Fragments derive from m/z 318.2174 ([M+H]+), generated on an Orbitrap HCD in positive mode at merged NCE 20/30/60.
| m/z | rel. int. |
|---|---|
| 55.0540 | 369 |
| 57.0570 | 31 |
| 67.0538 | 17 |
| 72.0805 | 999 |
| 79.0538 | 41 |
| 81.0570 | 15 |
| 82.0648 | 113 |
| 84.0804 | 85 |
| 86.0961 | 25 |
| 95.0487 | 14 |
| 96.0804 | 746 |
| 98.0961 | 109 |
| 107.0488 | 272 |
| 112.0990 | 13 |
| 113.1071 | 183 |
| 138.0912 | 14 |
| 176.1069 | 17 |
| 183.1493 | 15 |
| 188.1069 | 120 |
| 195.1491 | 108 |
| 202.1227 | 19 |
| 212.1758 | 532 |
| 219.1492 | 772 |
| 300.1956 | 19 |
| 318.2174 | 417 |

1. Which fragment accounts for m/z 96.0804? C6H10N+
2. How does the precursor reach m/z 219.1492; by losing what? C5H9NO
3. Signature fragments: 84.0804 = tetrahydropyridinium (piperidine type); 72.0805 = valine immonium
4. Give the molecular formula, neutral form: C18H27N3O2
5. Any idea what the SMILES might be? N1Cc2ccccc2OC2(CCN(C(=O)C(N)C(C)C)CC2)C1
